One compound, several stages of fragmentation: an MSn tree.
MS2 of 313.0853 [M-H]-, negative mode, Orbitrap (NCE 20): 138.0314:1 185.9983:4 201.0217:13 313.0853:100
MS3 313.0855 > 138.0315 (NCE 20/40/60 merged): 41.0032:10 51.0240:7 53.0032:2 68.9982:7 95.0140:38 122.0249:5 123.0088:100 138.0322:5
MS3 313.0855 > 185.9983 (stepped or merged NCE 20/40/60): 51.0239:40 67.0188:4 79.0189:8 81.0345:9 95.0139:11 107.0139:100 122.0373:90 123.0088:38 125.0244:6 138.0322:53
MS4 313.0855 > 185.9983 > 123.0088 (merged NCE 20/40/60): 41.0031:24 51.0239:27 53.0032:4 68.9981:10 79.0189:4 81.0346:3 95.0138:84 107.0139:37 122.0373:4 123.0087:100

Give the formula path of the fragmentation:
C13H17N2O5S- -(C6H11N2O)-> C7H6O4S-
formula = C13H18N2O5S
smiles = COc1ccc(S(=O)(=O)NCC(=O)NC2CC2)cc1OC
